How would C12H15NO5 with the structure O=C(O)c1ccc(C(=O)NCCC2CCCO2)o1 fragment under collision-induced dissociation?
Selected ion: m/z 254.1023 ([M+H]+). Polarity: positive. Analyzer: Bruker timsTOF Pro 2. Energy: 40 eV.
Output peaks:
Ion m/z: 79.055 81.071 95.014 138.020 139.003 156.029
Relative: 7 8 11 3 100 5
